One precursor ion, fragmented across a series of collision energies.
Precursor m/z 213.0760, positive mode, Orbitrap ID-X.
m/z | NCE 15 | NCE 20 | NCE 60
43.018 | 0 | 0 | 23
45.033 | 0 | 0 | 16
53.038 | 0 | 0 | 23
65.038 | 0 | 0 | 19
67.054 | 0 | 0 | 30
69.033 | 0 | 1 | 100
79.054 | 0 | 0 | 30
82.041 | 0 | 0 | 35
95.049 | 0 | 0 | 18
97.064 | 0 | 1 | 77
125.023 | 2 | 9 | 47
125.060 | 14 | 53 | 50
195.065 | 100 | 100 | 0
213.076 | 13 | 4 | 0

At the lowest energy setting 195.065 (C10H11O4+) is the base peak; at the highest, 69.033 (C4H5O+) is.
Adduct: [M+H]+
Formula: C10H12O5
Smiles: COc1cc(C(C)CC(=O)O)oc(=O)c1
Name: 3-(4-methoxy-6-oxopyran-2-yl)butanoic acid
